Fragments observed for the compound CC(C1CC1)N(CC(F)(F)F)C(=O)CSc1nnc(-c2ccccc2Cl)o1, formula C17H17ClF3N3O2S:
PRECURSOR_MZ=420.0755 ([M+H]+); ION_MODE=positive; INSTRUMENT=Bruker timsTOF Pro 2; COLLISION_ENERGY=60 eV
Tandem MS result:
179.0010 (183)
151.0057 (428)
138.9950 (1000)
137.0030 (241)
126.0157 (110)
112.0368 (156)
110.9997 (619)
106.0100 (217)
99.0000 (154)
75.0231 (84)
69.0700 (94)
Ion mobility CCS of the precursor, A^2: 192.6
